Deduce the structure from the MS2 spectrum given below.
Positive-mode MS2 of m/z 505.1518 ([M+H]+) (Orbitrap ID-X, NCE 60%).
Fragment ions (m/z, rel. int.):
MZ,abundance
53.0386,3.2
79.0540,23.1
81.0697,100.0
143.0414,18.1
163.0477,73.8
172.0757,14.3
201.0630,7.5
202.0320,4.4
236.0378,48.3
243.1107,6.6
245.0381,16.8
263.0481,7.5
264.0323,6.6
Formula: C24H23F3N4O3S
Smiles: c1(S(=O)(=O)C2CCC(Nc3ccc(C(F)(F)F)cn3)CC2)ccc(-c2ccnc(C(N)=O)c2)cc1
Name: CCR6 inhibitor 1
